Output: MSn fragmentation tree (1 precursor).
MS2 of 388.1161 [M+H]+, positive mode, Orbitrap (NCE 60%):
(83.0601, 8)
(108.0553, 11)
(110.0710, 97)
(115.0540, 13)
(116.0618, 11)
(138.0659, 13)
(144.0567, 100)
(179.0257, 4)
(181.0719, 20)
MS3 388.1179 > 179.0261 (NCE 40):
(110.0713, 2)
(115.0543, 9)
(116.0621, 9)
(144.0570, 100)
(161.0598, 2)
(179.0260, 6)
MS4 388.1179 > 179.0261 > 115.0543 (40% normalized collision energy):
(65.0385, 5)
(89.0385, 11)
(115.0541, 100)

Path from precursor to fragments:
C18H19ClN5O3+ -(C8H11N5O2)-> C10H8ClO+ -(CHClO)-> C9H7+
Formula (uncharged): C18H18ClN5O3. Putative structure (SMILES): Cn1ccnc1C1(CNC(=O)C2CC2c2ccc(Cl)cc2)NC(=O)NC1=O.
